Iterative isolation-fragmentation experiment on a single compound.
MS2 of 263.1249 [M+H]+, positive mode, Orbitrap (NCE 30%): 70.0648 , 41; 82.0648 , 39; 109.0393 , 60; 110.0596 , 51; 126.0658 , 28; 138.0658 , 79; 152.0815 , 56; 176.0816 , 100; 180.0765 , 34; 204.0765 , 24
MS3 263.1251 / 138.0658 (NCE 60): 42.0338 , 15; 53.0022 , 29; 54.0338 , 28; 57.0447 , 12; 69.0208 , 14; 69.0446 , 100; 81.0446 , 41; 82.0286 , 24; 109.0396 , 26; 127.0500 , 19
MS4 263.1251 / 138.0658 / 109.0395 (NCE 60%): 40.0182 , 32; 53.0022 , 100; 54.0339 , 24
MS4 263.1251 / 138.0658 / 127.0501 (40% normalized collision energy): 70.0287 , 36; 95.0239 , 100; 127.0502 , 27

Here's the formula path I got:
C11H15N6O2+, minus C5H7N3O gives C6H8N3O+, minus CH3N gives C5H5N2O+
- Composition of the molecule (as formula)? C11H14N6O2
- SMILES: Cn1nncc1C1(O)CN(c2nccc(OC)n2)C1
